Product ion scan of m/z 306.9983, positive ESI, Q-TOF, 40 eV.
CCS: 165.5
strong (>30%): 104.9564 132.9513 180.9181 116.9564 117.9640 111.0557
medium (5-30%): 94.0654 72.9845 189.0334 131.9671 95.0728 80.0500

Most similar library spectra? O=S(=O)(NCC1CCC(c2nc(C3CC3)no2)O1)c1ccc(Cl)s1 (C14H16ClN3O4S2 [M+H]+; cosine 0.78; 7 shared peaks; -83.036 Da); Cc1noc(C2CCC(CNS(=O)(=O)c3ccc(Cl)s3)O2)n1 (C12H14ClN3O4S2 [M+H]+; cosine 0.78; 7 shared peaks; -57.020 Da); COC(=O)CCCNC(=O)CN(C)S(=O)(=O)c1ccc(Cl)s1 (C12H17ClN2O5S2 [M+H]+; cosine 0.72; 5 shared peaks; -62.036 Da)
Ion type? [M+H]+
Neutral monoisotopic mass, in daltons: 305.9900
Formulas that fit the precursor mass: C15H8ClFO2S (-2.4 ppm), C10H11ClN2O3S2 (+3.5 ppm), C7H13Cl2N2O5P (-9.4 ppm); 84 CHNOPSFCl formulas within 10 ppm
Neutral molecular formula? C10H11ClN2O3S2
Main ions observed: 189.0334 C6H9N2O3S+; 180.9181 C4H2ClO2S2+; 117.9640 C4H3ClS+; 116.9564 C4H2ClS+; 111.0557 C5H7N2O+; 94.0654 C6H8N+; 80.0500 C5H6N+
Translate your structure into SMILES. CC(C)c1cc(NS(=O)(=O)c2ccc(Cl)s2)no1
